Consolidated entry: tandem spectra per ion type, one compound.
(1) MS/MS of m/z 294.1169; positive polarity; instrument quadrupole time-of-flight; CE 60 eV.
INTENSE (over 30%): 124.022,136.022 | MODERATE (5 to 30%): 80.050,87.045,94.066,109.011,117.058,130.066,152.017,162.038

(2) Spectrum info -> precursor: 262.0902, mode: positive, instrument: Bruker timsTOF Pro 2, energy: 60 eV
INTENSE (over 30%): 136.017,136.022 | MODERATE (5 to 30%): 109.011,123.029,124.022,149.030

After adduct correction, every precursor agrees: 293.1096 from 294.1169 as [M+H]+; 293.1091 from 262.0902 as [M+H-CH3OH]+.
Formula: C15H19NO3S
Fragments: from the [M+H]+ precursor, 136.022 C7H6NS+, 124.022 C6H6NS+, 109.011 C6H5S+, 87.045 C4H7O2+, 80.050 C5H6N+
Smiles: COC(=O)CCC(=O)N1CC(C)CSc2ccccc21
Name: methyl 4-(3-methyl-2,3,4,5-tetrahydro-1,5-benzothiazepin-5-yl)-4-oxobutanoate
